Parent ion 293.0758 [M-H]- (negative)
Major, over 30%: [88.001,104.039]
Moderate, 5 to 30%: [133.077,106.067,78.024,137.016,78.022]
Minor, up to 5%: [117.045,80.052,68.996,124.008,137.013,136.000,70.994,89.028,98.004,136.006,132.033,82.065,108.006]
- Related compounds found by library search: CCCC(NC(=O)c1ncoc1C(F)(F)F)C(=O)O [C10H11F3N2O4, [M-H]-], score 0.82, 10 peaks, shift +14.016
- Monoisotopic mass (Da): 294.0827
- Formula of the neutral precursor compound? C11H13F3N2O4
- What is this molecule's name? 2-{[5-(trifluoromethyl)-1,3-oxazol-4-yl]formamido}hexanoic acid
- SMILES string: CCCCC(NC(=O)c1ncoc1C(F)(F)F)C(=O)O
- Instrument: Bruker timsTOF Pro 2
- Which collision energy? 60 eV
- Collision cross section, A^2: 165.4
